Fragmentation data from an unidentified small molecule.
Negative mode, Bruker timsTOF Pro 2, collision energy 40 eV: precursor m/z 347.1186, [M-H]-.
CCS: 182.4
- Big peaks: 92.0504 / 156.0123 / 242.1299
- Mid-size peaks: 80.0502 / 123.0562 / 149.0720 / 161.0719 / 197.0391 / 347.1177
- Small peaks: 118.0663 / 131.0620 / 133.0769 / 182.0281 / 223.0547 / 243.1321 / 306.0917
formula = C16H20N4O3S
smiles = Cn1cccc1C(=O)N1CCN(c2ccccc2S(N)(=O)=O)CC1
